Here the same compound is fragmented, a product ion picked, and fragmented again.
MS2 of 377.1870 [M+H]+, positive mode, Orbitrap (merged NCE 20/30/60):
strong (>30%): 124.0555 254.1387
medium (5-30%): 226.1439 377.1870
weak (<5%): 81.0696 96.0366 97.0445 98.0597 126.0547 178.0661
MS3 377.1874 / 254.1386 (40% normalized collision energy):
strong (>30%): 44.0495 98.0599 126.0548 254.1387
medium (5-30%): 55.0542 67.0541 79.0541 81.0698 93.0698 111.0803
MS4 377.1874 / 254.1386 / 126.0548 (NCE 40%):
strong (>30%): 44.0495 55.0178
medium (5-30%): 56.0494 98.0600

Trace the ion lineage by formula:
C20H26FN2O4+, minus C7H6FN gives C13H20NO4+, minus C7H12O2 gives C6H8NO2+
1. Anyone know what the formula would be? C20H25FN2O4
2. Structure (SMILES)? O=C(C1CC(=O)N(c2ccc(F)cc2)C1)N1CCOCC2(CCOCC2)C1
